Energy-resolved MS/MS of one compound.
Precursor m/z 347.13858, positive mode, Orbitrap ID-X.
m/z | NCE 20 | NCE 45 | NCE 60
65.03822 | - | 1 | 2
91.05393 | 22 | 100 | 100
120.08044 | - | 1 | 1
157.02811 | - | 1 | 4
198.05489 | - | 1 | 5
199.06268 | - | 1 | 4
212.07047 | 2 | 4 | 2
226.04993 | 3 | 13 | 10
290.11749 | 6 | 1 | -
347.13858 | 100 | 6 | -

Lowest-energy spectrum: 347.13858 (C21H19N2O3+) on top. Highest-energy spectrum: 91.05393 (C7H7+) on top.
{"adduct": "[M+H]+", "fragments": "226.04993 C13H8NO3+, 91.05393 C7H7+", "formula": "C21H18N2O3", "name": "N-BENZYL-N,1-DIMETHYL-4-OXO-1H,4H-CHROMENO[4,3-B]PYRROLE-2-CARBOXAMIDE", "smiles": "CN(Cc1ccccc1)C(=O)c1cc2c(=O)oc3ccccc3c2n1C"}
